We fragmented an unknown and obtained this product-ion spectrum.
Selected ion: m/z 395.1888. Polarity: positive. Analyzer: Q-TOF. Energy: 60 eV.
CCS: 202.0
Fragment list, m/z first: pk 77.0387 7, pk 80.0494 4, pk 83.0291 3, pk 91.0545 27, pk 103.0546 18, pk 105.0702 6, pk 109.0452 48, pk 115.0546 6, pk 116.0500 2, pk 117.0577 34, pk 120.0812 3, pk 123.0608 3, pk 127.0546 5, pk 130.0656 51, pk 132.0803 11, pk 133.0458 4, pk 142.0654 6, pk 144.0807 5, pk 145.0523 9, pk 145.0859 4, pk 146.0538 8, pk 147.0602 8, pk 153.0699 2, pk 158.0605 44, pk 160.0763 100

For [M+H]+ the neutral molecule weighs 395.1888 - 1.0073 = 394.1815.
Taking C22H23FN4O2 from the 97 candidates at 10 ppm (+2.6 ppm error, RDBE 13).
Top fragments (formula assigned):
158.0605 C10H8NO+, loss of C12H16FN3O
147.0602 C10H8F+, loss of C12H16N4O2
109.0452 C7H6F+, loss of C15H18N4O2; fluorobenzyl
103.0546 C8H7+, loss of C14H17FN4O2
91.0545 C7H7+, loss of C15H17FN4O2; benzyl/tropylium
Fragment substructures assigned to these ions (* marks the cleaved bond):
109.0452 *Cc1ccc(F)cc1
91.0545 *c1ccc(C)cc1
Best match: 4-[(4-fluorophenyl)methyl]-1-[1-(4-methylphenyl)-1H-1,2,3-triazole-4-carbonyl]piperidin-4-ol (C22H23FN4O2), SMILES Cc1ccc(-n2cc(C(=O)N3CCC(O)(Cc4ccc(F)cc4)CC3)nn2)cc1
